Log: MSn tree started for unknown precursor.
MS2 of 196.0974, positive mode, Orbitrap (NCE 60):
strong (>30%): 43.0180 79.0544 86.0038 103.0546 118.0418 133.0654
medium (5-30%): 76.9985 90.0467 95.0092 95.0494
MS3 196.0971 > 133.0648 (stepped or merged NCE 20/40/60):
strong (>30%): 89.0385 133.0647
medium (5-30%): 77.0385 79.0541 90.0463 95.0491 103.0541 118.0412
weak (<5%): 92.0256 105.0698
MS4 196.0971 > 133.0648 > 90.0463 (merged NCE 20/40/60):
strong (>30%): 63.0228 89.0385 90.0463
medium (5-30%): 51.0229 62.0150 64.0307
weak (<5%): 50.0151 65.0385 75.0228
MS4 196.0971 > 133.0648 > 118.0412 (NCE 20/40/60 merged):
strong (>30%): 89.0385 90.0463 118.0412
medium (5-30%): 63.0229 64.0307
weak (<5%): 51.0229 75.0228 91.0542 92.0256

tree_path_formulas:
C10H14NO3+ -(CH5NO2)-> C9H9O+ -(C2H3O)-> C7H6+
C10H14NO3+ -(CH5NO2)-> C9H9O+ -(CH3)-> C8H6O+
ADDUCT: [M+H]+
FORMULA: C10H13NO3
NAME: 2-amino-2-(4-methoxyphenyl)propanoic acid
SMILES: COc1ccc(C(C)(N)C(=O)O)cc1
